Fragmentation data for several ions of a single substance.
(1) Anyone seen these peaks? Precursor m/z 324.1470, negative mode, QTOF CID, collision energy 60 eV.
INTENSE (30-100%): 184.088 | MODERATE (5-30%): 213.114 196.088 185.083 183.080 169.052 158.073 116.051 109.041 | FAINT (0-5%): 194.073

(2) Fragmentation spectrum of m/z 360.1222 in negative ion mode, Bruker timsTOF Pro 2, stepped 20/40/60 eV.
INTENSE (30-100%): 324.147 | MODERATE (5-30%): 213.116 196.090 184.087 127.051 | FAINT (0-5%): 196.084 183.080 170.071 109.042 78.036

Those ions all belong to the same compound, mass 325.1543 from 324.1470 as [M-H]-; 325.1528 from 360.1222 as [M+Cl]-.
What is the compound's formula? C17H19N5O2. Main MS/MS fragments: from the [M+Cl]- precursor, 324.147 C17H18N5O2-; 184.087 C11H10N3-; 127.051 C5H7N2O2-. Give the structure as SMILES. O=C1CCC(C(=O)N2CCCC2c2nc(-c3ccccc3)n[nH]2)N1. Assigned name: 5-[2-(3-phenyl-1H-1,2,4-triazol-5-yl)pyrrolidine-1-carbonyl]pyrrolidin-2-one.
